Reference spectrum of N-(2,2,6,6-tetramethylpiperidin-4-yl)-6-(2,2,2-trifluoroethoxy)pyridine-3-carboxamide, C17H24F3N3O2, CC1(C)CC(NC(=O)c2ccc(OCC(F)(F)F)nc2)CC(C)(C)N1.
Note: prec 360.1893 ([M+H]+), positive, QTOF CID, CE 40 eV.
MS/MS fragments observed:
81.070 54 C6H9+
123.117 144 C9H15+
204.027 999 C8H5F3NO2+
221.054 24 C8H8F3N2O2+
287.101 63 C13H14F3N2O2+
CCS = 186.4
